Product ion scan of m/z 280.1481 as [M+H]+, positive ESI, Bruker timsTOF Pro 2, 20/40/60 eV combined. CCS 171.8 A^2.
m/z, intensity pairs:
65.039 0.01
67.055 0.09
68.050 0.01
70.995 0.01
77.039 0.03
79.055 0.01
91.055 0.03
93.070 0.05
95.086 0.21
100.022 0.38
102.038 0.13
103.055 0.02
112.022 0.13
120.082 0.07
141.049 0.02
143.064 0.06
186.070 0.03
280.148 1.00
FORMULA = C14H21N3OS
NAME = 3-(dicyclopropylmethyl)-1-methyl-1-[(2-methyl-1,3-thiazol-5-yl)methyl]urea
SMILES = Cc1ncc(CN(C)C(=O)NC(C2CC2)C2CC2)s1
